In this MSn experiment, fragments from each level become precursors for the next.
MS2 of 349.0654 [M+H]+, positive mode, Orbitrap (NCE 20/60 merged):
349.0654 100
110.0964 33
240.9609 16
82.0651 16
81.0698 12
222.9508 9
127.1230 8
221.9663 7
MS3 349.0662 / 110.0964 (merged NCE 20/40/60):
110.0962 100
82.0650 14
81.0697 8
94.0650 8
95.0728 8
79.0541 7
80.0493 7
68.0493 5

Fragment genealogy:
C15H18BrN4O+, minus C8H6BrN3O gives C7H12N+
- Formula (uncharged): C15H17BrN4O
- What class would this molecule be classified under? Benzenoids > Benzene and substituted derivatives > Benzoic acids and derivatives
- Output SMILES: C12CCN(CC1)CC2NC(=O)c1cc(Br)cc2[nH]cnc12
